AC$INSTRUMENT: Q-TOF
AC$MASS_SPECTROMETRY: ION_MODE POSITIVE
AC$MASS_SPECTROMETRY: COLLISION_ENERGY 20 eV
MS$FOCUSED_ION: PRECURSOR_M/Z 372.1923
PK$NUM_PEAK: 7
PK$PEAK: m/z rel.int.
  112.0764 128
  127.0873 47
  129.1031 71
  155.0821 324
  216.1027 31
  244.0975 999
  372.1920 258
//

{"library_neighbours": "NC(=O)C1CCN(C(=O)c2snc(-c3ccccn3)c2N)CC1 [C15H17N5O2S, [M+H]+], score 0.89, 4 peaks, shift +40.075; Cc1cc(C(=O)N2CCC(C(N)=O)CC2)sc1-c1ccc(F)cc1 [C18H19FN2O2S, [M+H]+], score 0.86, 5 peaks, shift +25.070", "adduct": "[M+H]+", "candidate_formulas": "C20H25N3O4 (+1.4 ppm), C13H30N3O7P (+7.8 ppm), C17H26F5NO2 (-9.0 ppm); 61 CHNOPSFCl formulas within 10 ppm", "formula": "C20H25N3O4", "precursor_ion": "C20H26N3O4+", "rdbe": "10", "smiles": "CCOc1cc2c(c3[nH]c(C(=O)N4CCC(C(N)=O)CC4)cc13)OC(C)C2", "name": "1-{5-ethoxy-2-methyl-2H,3H,8H-furo[3,2-g]indole-7-carbonyl}piperidine-4-carboxamide"}
